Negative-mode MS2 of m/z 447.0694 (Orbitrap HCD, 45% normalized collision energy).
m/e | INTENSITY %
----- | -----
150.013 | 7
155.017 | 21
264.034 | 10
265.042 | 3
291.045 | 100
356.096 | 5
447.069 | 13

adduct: [M-H]-
formula: C21H16N6O2S2
fragments: 155.017 C7H7O2S-, 150.013 C6H4N3S-
class: Benzene and substituted derivatives / Toluenes
smiles: Cc1ccc(S(=O)(=O)Nc2nc3ccccc3nc2Nc2ccc3nsnc3c2)cc1
